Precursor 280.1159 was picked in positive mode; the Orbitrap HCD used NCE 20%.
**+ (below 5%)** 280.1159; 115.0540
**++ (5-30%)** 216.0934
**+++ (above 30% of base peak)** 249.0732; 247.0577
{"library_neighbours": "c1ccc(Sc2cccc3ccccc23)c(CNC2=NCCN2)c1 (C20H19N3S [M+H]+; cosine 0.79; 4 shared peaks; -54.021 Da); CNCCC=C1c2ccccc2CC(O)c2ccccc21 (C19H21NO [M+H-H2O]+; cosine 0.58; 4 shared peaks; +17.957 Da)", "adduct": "[M+H]+", "formula": "C18H17NS", "fragments": "249.0732 C17H13S+; 247.0577 C17H11S+", "neutral_losses": "CH5N (methylamine) to 249.0732", "smiles": "CNCc1ccccc1Sc1cccc2ccccc12", "name": "IFN alpha-IFNAR-IN-1"}
